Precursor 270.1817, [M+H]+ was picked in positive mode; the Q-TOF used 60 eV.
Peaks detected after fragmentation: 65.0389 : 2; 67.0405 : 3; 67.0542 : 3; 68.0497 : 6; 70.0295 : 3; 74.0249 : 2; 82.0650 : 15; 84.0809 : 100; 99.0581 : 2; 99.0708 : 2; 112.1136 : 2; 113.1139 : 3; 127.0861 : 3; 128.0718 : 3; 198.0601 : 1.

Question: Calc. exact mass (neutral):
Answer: 269.1739
Question: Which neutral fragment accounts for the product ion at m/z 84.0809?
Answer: C8H14N2O3
Question: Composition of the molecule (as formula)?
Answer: C13H23N3O3
Question: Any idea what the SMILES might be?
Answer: C1(NC(=O)NCC2CC2)CCN(C(=O)OCC)CC1
